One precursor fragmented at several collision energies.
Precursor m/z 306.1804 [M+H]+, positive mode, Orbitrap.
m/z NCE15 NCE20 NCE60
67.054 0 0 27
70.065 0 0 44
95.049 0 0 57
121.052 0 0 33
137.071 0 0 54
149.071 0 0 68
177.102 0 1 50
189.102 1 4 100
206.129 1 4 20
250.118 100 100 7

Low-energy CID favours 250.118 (C12H16N3O3+), whereas high-energy CID favours 189.102 (C11H13N2O+).
Question: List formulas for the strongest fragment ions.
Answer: 250.118 C12H16N3O3+, 206.129 C11H16N3O+, 189.102 C11H13N2O+, 177.102 C10H13N2O+, 149.071 C8H9N2O+, 137.071 C7H9N2O+, 121.052 C7H7NO+, 70.065 C4H8N+
Question: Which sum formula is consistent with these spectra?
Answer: C16H23N3O3
Question: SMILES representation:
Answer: C(C1CN(C(=O)OC(C)(C)C)C1)n1nc(C2CC2)ccc1=O
